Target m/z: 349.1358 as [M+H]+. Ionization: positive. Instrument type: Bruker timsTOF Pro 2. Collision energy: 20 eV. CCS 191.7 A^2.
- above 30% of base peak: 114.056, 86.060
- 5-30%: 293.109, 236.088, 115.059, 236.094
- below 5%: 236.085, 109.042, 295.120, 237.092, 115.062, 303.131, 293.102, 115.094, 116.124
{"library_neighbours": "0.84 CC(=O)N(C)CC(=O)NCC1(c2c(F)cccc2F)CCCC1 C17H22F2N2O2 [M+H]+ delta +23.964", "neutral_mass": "348.1285", "formula": "C18H18F2N2O3", "precursor_ion": "C18H19F2N2O3+", "rdbe": "10", "groups": "amide, benzene ring, aryl fluoride", "smiles": "CCC(=O)NCC(=O)Nc1ccc(OCc2cccc(F)c2)c(F)c1"}
